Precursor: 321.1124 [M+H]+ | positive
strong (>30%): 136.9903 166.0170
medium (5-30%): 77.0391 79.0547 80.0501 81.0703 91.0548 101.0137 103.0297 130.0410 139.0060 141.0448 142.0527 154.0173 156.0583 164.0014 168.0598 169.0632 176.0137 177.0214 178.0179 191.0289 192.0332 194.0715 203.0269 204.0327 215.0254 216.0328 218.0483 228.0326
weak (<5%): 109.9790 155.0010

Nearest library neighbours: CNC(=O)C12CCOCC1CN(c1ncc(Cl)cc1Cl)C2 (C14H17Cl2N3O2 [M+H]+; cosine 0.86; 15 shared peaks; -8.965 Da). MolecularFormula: C15H17ClN4O2. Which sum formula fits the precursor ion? C15H18ClN4O2+. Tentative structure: CNC(=O)C12CCOCC1CN(c1nccc(C#N)c1Cl)C2. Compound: (3aR,7aR)-2-(3-chloro-4-cyanopyridin-2-yl)-N-methyl-octahydropyrano[3,4-c]pyrrole-7a-carboxamide. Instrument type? Bruker timsTOF Pro 2. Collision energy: 60 eV.
